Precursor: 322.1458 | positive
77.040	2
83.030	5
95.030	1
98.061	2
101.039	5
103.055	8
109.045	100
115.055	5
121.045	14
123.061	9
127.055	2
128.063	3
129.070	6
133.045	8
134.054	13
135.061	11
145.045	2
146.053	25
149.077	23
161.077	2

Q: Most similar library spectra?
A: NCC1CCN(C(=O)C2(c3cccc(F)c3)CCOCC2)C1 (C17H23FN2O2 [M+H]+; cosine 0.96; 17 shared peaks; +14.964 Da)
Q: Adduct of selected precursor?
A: [M+H]+
Q: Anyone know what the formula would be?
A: C17H20FNO4
Q: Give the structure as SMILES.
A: O=C(O)C1CCN(C(=O)C2(c3cccc(F)c3)CCOCC2)C1
Q: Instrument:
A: Bruker timsTOF Pro 2
Q: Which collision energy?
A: 60 eV
Q: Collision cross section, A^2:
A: 166.3
